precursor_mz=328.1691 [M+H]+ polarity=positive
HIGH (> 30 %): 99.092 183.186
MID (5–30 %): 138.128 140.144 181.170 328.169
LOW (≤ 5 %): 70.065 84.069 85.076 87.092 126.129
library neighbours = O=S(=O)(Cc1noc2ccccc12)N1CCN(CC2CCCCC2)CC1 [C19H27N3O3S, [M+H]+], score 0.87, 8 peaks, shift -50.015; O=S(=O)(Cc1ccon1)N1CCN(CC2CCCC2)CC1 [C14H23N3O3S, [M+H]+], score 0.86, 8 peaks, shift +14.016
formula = C15H25N3O3S
name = 1-(2-cyclopentylethyl)-4-[(1,2-oxazol-3-yl)methanesulfonyl]piperazine
smiles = O=S(=O)(Cc1ccon1)N1CCN(CCC2CCCC2)CC1
instrument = Bruker timsTOF Pro 2
collision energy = 40 eV
ccs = 176.0
